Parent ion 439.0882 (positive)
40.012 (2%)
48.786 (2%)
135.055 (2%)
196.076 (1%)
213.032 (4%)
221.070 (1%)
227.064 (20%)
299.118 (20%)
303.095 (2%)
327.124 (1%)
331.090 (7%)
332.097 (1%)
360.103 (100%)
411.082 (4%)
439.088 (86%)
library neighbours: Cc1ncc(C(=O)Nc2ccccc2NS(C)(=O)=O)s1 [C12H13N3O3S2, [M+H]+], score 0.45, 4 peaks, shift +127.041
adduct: [M+H]+
candidate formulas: C14H15FN10O2S2 (+1.0 ppm), C14H28Cl2N2O5S2 (-1.7 ppm), C21H18N4O3S2 (-2.5 ppm), C23H13F3N2O4 (-4.1 ppm), C10H24Cl2N8O3S2 (+4.4 ppm); 169 CHNOPSFCl formulas within 5 ppm
formula: C21H18N4O3S2
precursor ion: C21H19N4O3S2+
smiles: CS(=O)(=O)N1N=C(c2ccco2)CC1c1cn(-c2ccccc2)nc1-c1cccs1
instrument: Orbitrap ID-X
collision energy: NCE 20
